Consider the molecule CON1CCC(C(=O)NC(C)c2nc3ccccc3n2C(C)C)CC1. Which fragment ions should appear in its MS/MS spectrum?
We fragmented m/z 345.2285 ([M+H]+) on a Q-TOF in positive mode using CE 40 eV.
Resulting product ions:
- 30-100%: 145.0769 [C9H9N2+], 258.1610 [C15H20N3O+], 187.1240 [C12H15N2+]
- 5-30%: 216.1142 [C12H14N3O+], 82.0660 [C5H8N+]
- 0-5%: 119.0614 [C7H7N2+], 160.0881 [C9H10N3+], 313.2020 [C18H25N4O+]
Collision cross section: 189.1
